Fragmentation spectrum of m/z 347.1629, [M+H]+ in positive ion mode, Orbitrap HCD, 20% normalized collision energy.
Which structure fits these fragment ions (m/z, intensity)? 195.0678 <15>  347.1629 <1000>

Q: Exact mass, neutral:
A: 346.1560
Q: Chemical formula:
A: C18H23ClN4O
Q: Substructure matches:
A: pyridine; piperidine; aryl chloride
Q: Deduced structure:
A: CC(C)(C)c1ccc(=O)n(C2CCN(c3ccncc3Cl)CC2)n1
